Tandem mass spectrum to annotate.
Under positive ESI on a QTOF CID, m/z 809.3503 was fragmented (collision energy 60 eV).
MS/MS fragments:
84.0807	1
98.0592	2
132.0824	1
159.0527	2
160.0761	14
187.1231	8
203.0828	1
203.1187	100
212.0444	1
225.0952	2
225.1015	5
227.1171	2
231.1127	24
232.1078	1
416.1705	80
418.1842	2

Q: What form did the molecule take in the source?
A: [2M+Na]+
Q: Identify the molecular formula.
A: C21H23N5O3
Q: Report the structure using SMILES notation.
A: CCN(C(=O)c1cc(Cn2cc(C)cn2)on1)C1CCN(c2ccccc2)C1=O
